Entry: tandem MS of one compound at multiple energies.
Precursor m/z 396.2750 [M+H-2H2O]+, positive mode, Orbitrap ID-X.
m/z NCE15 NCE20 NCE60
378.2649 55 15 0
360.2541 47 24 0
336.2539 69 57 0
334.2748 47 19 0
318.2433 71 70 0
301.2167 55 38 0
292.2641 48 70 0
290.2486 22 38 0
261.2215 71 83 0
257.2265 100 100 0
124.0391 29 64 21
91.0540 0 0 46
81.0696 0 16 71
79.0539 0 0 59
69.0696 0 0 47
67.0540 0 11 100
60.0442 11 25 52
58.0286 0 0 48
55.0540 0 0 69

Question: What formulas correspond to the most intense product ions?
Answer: 378.2649 C22H36NO4+; 360.2541 C22H34NO3+; 336.2539 C20H34NO3+; 334.2748 C21H36NO2+; 261.2215 C18H29O+; 124.0391 C6H6NO2+; 91.0540 C7H7+; 81.0696 C6H9+
Question: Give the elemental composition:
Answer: C22H41NO7
Question: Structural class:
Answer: Sphingolipids / Ceramides
Question: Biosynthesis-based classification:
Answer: Fatty acids / Sphingolipids
Question: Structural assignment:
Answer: C(CCC=CC(O)C(O)C(O)C(NC(C)=O)C(=O)O)CCCC(O)CCCCCC
Question: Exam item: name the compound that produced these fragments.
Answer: Sphingofungin D
